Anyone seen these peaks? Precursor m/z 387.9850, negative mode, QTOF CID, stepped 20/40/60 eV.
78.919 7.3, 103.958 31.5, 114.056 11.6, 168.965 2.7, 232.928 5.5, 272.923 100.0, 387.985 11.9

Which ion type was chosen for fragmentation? [M-H]-. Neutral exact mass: 388.9933. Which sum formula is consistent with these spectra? C14H16BrNO5S. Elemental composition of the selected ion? C14H15BrNO5S-. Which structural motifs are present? carboxylic acid; amide; sulfone; benzene ring; pyrrolidine; aryl bromide. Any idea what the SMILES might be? O=C(O)C1CCCN1C(=O)CS(=O)(=O)Cc1ccc(Br)cc1.
